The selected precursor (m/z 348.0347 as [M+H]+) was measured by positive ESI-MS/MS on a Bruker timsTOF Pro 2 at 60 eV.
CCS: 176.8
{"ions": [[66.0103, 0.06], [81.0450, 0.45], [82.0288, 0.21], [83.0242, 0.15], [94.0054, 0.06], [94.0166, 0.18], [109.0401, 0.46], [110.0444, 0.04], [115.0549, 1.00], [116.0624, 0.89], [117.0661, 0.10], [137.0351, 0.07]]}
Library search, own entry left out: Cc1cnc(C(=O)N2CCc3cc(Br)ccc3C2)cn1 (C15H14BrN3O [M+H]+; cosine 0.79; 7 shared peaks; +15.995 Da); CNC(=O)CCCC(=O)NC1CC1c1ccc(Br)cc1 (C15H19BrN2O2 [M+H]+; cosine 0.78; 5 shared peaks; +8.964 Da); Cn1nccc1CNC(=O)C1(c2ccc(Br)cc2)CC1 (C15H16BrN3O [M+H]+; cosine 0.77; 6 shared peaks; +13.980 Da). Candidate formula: C15H14BrN3O2. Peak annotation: 137.0351 C6H5N2O2+; 116.0624 C9H8+; 115.0549 C9H7+; 109.0401 C5H5N2O+; 94.0166 C4H2N2O+; 82.0288 C4H4NO+; 81.0450 C4H5N2+. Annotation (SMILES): COc1ccc(C(=O)NC2(c3cccc(Br)c3)CC2)nn1. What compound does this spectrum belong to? N-[1-(3-bromophenyl)cyclopropyl]-6-methoxypyridazine-3-carboxamide.
